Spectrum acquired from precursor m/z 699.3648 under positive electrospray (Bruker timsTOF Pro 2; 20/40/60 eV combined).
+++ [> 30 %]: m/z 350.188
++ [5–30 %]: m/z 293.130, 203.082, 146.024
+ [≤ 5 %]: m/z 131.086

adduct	[2M+H]+
formula	C21H23N3O2
precursor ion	C42H47N6O4+
smiles	O=C(Nc1cccc(C(=O)N2CC(Cc3ccccc3)C2)c1)NC1CC1
name	1-[3-(3-benzylazetidine-1-carbonyl)phenyl]-3-cyclopropylurea
